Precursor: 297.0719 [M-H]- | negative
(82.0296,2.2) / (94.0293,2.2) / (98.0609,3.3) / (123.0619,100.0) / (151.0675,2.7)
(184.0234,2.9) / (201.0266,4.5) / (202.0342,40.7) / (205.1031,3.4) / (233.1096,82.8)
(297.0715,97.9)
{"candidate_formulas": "C13H15FN2O3S (+1.5 ppm), C10H16F2N2O4S (-2.4 ppm), C11H12F2N6S (-6.9 ppm), C8H18N4O4S2 (+7.5 ppm); 52 CHNOPSFCl formulas within 10 ppm", "formula": "C13H15FN2O3S", "fragments": "202.0342 C8H9FNO2S-; 201.0266 C8H8FNO2S-; 123.0619 C8H8F-; 98.0609 C5H8NO-", "smiles": "Cc1cc(CNS(=O)(=O)Cc2nocc2C)ccc1F", "name": "N-[(4-fluoro-3-methylphenyl)methyl]-1-(4-methyl-1,2-oxazol-3-yl)methanesulfonamide", "instrument": "Bruker timsTOF Pro 2", "collision_energy": "20 eV", "ccs": "167.4"}
